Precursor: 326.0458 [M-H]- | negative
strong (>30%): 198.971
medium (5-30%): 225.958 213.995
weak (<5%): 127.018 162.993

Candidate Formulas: C14H15Cl2N3O2 (-3.2 ppm), C6H14F4N5O2PS (-3.4 ppm), C10H11Cl2N9 (+5.0 ppm), C7H13F4N3O5S (+5.7 ppm), C12H20Cl2NO3P (-8.3 ppm); 89 CHNOPSFCl formulas within 10 ppm
Formula: C14H15Cl2N3O2
Precursor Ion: C14H14Cl2N3O2-
Groups: amide; benzene ring; imidazole; aryl chloride
Smiles: Cn1c(NC(=O)C2CCOCC2)nc2cc(Cl)c(Cl)cc21
Instrument: Bruker timsTOF Pro 2
Collision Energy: 60 eV
Ccs: 175.4
